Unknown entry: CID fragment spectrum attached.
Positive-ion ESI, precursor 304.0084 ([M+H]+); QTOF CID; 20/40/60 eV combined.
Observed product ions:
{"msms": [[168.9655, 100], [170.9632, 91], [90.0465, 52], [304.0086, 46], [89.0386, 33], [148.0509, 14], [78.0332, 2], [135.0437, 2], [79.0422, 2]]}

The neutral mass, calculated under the [M+H]+ assumption, is 304.0084 - 1.0073 = 303.0011 Da.
The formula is C13H10BrN3O (+1.3 ppm, RDBE 10).
Sub-formulas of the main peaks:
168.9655 C7H6Br+, loss of C6H5N3O
148.0509 C7H6N3O+, loss of C6H5Br
90.0465 C7H6+, loss of C6H5BrN3O
89.0386 C7H5+, loss of C6H6BrN3O
Answer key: 3-[(3-bromophenyl)methoxy]-[1,2,4]triazolo[4,3-a]pyridine (C13H10BrN3O); SMILES c1cccc2nnc(OCc3cccc(Br)c3)n12
